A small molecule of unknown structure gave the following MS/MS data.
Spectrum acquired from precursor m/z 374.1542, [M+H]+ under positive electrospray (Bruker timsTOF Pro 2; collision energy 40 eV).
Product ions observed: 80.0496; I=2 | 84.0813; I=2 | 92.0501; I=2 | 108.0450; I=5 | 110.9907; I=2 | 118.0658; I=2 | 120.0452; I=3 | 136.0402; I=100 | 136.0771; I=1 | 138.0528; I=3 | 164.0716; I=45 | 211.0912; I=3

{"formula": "C19H23N3O3S", "groups": "amide; pyridine; piperidine; thiophene", "smiles": "s1ccc(C(=O)NC2CCN(C(=O)c3ccc(C)nc3OCC)CC2)c1"}
